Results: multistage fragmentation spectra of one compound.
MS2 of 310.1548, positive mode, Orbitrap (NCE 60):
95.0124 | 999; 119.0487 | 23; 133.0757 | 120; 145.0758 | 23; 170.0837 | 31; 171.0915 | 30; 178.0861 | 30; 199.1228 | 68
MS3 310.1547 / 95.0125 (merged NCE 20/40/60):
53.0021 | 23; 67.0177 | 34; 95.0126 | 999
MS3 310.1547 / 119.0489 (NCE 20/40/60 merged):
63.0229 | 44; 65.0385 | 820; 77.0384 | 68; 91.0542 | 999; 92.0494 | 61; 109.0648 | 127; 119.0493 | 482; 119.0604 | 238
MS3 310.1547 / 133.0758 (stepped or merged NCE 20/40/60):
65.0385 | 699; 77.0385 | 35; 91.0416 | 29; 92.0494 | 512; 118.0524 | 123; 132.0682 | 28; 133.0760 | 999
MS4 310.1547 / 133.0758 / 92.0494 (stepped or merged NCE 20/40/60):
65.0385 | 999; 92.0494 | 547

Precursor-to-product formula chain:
C18H20N3O2+, minus C13H17N3 gives C5H3O2+
C18H20N3O2+, minus C10H11NO2 gives C8H9N2+, minus C2H3N gives C6H6N+
Adduct: [M+H]+
Formula: C18H19N3O2
Smiles: Cn1c(C2CCCCN2C(=O)c2ccco2)nc2ccccc21
